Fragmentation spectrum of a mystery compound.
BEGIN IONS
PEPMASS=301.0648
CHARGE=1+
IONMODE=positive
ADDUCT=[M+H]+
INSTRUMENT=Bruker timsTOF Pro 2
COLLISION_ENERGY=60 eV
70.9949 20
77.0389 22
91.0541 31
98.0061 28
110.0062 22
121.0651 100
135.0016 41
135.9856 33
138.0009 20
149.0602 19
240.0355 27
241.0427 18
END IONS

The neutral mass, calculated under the [M+H]+ assumption, is 301.0648 - 1.0073 = 300.0575 Da.
A 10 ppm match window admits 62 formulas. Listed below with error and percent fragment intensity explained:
C15H12N2O3S +2.2 ppm, 100%
C10H13ClN6OS +5.1 ppm, 100%
C9H13N6O2PS +5.6 ppm, 100%
Parsimony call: C15H12N2O3S (+2.2 ppm, RDBE 11) beats C10H13ClN6OS, which covers the fragments equally but needs more heteroatom kinds.
Proposed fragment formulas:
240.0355 C13H8N2OS+, loss of C2H5O2
149.0602 C9H9O2+, loss of C6H4N2OS
135.9856 C6H2NOS+, loss of C9H11NO2
135.0016 C6H3N2S+, loss of C9H10O3
121.0651 C8H9O+, loss of C7H4N2O2S
91.0541 C7H7+, loss of C8H6N2O3S; benzyl/tropylium
77.0389 C6H5+, loss of C9H8N2O3S; phenyl
Substructures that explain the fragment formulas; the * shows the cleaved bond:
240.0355 *c1ccc(Cc2nc3ccsc3c(=O)[nH]2)cc1
149.0602 *Cc1ccc(C(=O)OC)cc1
121.0651 *Cc1ccc(C(*)=O)cc1
91.0541 *Cc1ccc(*)cc1
The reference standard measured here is methyl 4-({4-oxo-3H,4H-thieno[3,2-d]pyrimidin-2-yl}methyl)benzoate, C15H12N2O3S, COC(=O)c1ccc(Cc2nc3ccsc3c(=O)[nH]2)cc1.
